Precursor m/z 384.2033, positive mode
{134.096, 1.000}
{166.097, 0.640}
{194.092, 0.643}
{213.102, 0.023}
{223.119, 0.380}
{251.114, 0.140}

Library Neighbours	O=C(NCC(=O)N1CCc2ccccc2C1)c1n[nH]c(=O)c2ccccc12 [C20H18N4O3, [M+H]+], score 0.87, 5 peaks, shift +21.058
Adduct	[M+H]+
Neutral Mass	383.1957
Formula	C20H25N5O3
Fragments	251.114 C11H15N4O3+, 223.119 C10H15N4O2+, 194.092 C9H12N3O2+, 166.097 C8H12N3O+, 134.096 C9H12N+
Smiles	O=C(Cn1nc2n(c1=O)CCCCC2)NCC(=O)N1CCc2ccccc2C1
Instrument	Orbitrap ID-X
Collision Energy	30% (normalized)
